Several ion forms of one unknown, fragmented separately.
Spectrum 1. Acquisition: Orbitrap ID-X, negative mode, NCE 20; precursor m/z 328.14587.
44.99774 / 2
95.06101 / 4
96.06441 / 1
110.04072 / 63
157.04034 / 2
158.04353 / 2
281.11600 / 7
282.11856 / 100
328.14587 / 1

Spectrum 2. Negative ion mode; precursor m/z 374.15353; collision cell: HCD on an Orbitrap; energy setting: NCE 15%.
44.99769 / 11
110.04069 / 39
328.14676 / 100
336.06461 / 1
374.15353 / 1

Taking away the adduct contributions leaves 329.1531 from 328.14587 as [M-H]-, 329.1553 from 374.15353 as [M+HCOO]-.
1. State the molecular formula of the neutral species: C18H20FN3O2
2. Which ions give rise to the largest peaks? from the [M-H]- precursor, 281.11600 C16H15N3O2-, 110.04072 C6H5FN-, 95.06101 C5H7N2-
3. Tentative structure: COc1ccccc1N1CCC(NC(=O)Nc2cccc(F)c2)C1
